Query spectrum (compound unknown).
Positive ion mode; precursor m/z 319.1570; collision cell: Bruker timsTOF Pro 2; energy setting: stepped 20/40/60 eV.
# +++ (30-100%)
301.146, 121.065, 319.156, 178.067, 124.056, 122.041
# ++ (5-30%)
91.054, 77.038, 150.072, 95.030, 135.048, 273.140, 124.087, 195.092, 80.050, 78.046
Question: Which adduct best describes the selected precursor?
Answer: [M+H]+
Question: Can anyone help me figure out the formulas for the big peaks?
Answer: 301.146 C16H18FN4O+; 178.067 C10H9FNO+; 124.056 C7H7FN+; 122.041 C7H5FN+; 77.038 C6H5+
Question: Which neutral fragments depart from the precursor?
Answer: H2O (water) to 301.146
Question: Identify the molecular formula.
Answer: C16H19FN4O2
Question: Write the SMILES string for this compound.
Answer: CC(O)CCc1cn(C2CCN(c3ccccc3F)C2=O)nn1
